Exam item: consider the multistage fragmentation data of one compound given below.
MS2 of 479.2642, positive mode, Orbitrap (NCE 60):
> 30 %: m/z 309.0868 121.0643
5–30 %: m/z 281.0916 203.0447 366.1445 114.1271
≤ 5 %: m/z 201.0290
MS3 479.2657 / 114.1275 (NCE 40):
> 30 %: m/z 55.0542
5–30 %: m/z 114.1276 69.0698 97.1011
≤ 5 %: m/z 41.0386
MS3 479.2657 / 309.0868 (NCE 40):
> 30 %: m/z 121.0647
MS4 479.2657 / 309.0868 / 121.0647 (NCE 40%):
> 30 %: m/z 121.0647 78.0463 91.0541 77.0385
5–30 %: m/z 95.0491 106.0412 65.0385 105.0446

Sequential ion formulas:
C27H35N4O4+, minus C20H19N3O4 gives C7H16N+
C27H35N4O4+, minus C10H22N2 gives C17H13N2O4+, minus C9H4N2O3 gives C8H9O+
The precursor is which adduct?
[M+H]+
Predicted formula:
C27H34N4O4
Resolved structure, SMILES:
CCC1CCCCN1CCCNC(=O)c1ccc2c(=O)n(Cc3ccc(OC)cc3)c(=O)[nH]c2c1
